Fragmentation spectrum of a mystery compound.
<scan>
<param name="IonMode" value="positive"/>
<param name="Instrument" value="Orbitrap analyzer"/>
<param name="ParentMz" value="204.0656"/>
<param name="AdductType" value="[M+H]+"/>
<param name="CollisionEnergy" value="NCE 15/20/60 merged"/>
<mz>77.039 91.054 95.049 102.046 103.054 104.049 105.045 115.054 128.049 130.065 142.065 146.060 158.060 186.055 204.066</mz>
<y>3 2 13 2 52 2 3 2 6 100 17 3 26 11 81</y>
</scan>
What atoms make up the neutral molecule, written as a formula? C11H9NO3. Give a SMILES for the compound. Cc1cccc2c(=O)c(C(=O)O)c[nH]c12.
